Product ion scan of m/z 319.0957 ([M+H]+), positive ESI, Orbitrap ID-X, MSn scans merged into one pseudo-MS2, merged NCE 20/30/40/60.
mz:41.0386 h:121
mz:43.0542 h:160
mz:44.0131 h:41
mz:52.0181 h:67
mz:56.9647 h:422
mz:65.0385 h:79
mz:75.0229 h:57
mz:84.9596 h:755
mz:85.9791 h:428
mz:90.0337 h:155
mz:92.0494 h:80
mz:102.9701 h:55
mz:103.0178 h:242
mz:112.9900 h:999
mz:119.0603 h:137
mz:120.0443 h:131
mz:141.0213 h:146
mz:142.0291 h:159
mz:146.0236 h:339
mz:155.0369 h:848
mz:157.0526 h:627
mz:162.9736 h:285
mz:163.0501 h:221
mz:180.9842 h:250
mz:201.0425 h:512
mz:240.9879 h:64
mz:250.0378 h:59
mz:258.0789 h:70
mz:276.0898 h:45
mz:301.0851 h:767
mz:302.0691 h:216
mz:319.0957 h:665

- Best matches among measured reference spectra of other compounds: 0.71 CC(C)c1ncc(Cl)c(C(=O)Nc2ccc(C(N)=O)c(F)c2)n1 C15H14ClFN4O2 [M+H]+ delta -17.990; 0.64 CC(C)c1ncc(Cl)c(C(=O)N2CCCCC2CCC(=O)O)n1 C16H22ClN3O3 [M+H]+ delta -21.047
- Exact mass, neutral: 318.0884
- Elemental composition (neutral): C15H15ClN4O2
- Precursor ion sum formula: C15H16ClN4O2+
- Main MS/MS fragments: 302.0691 C15H13ClN3O2+; 301.0851 C15H14ClN4O+; 163.0501 C8H7N2O2+; 157.0526 C7H10ClN2+; 155.0369 C7H8ClN2+; 146.0236 C8H4NO2+; 112.9900 C4H2ClN2+; 103.0178 C7H3O+
- Hydrogen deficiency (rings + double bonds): 10
- Compound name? N-(4-carbamoylphenyl)-5-chloro-2-(propan-2-yl)pyrimidine-4-carboxamide
- Canonical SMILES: CC(C)c1ncc(Cl)c(C(=O)Nc2ccc(C(N)=O)cc2)n1
